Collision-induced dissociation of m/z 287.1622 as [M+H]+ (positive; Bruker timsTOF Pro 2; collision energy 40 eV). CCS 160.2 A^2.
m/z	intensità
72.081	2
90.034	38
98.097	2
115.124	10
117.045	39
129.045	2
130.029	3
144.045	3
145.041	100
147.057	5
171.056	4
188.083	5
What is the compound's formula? C14H18N6O. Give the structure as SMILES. CC1CN(C)CCN1C(=O)c1ccccc1-n1cnnn1.
